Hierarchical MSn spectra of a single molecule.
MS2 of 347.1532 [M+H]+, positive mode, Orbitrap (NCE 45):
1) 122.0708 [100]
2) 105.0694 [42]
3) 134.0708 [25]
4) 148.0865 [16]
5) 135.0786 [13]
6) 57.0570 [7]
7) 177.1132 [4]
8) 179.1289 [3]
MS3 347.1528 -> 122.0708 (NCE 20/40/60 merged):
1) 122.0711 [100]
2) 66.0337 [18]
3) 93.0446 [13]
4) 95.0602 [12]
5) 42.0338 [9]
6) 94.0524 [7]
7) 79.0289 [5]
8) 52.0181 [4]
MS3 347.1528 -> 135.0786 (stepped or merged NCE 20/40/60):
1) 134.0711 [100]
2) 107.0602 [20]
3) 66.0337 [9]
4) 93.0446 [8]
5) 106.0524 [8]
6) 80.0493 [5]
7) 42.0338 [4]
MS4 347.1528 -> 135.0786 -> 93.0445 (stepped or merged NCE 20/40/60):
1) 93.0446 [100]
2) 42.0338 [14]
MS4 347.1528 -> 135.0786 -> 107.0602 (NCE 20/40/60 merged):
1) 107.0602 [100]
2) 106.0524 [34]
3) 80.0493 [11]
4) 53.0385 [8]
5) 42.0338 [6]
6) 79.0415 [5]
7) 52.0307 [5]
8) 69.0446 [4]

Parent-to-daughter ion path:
C17H23N4O2S+ -(C11H15NO2S)-> C6H8N3+
C17H23N4O2S+ -(C10H14NO2S)-> C7H9N3+ -(C2H4N)-> C5H5N2+
C17H23N4O2S+ -(C10H14NO2S)-> C7H9N3+ -(CH2N)-> C6H7N2+
{"formula": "C17H22N4O2S", "smiles": "Cc1ccc(N2CC(N(C)S(=O)(=O)CCc3ccccc3)C2)nn1"}
